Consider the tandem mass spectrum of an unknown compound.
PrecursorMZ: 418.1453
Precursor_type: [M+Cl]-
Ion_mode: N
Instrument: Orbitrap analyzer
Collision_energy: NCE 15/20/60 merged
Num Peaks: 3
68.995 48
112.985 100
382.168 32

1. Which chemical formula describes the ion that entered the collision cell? C20H22ClFN5O2-
2. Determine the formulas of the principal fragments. 382.168 C20H21FN5O2-
3. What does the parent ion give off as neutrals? ClH (hydrogen chloride) to 382.168
4. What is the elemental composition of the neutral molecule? C20H22FN5O2
5. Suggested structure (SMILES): CC(=O)Nc1cn[nH]c1C1CCCN(C(=O)Cc2c[nH]c3cc(F)ccc23)C1
